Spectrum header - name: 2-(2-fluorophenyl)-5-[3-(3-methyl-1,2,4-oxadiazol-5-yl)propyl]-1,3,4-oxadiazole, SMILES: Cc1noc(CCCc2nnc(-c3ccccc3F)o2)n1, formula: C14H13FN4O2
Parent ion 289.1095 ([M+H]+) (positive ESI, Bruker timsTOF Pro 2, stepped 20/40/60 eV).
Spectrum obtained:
- Tall: 111.0557 123.0245 179.0617 191.0620 289.1101
- Medium: 75.0234 95.0299 116.0498 122.0407 137.0514 148.0559 163.0669 205.0774 233.0727
- Short: 90.0345 102.0345
Collision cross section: 165.2
